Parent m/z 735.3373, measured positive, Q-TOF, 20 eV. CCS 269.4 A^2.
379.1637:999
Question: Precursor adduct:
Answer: [2M+Na]+
Question: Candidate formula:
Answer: C20H24N2O4
Question: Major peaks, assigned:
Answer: 379.1637 C20H24N2NaO4+
